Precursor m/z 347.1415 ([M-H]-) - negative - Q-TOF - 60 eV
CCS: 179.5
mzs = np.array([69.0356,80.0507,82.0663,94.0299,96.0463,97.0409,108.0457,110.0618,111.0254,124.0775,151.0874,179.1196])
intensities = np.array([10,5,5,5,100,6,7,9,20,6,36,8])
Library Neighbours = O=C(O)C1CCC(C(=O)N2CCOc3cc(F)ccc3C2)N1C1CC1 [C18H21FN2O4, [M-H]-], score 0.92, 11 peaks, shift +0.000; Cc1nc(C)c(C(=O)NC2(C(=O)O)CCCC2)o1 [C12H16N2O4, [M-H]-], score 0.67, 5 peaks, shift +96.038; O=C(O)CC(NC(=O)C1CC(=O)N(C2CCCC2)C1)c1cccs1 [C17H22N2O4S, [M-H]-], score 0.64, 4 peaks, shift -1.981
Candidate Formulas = C9H23F2N6O4P (+0.4 ppm), C18H21FN2O4 (+0.7 ppm), C12H27Cl2FN4O2 (-2.1 ppm), C8H23Cl2FN10 (+5.6 ppm), C9H20F4N8S (+5.7 ppm); 66 CHNOPSFCl formulas within 10 ppm
Formula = C18H21FN2O4
Fragments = 151.0874 C8H11N2O-; 111.0254 C6H4FO-; 108.0457 C6H6NO-; 80.0507 C5H6N-; 69.0356 C4H5O-
Smiles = c1cc2c(cc1F)CN(C(=O)C1CCC(C(=O)O)N1C1CC1)CCO2
Name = 1-cyclopropyl-5-(7-fluoro-2,3,4,5-tetrahydro-1,4-benzoxazepine-4-carbonyl)pyrrolidine-2-carboxylic acid
